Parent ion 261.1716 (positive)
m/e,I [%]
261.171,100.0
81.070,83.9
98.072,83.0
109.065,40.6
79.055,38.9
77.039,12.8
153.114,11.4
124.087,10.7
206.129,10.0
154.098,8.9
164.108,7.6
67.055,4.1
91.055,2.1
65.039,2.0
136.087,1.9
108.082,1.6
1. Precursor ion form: [M+H]+
2. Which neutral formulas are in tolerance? C14H20N4O (+2.4 ppm), C13H24O5 (+7.5 ppm), C7H17FN10 (+8.3 ppm); 8 CHNOPSFCl formulas within 10 ppm
3. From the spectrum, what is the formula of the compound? C14H20N4O
4. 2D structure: Cc1nc(C)n(C2CN(C(=O)C3CC3C3CC3)C2)n1
5. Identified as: 1-{1-[(1R,2S)-[1,1'-bi(cyclopropane)]-2-carbonyl]azetidin-3-yl}-3,5-dimethyl-1H-1,2,4-triazole
6. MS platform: Bruker timsTOF Pro 2
7. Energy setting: 20/40/60 eV combined
8. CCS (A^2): 172.7
